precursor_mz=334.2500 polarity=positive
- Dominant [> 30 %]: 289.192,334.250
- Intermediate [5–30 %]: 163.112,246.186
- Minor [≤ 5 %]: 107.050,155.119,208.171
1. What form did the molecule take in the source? [M+H]+
2. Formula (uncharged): C19H31N3O2
3. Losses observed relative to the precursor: C2H7N (dimethylamine or ethylamine) to 289.192
4. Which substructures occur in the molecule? tertiary amine, urea, benzene ring, piperidine
5. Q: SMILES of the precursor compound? CC(C)COc1cccc(CN2CCCC(NC(=O)N(C)C)C2)c1
6. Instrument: Bruker timsTOF Pro 2
7. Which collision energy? 20 eV
8. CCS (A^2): 194.9
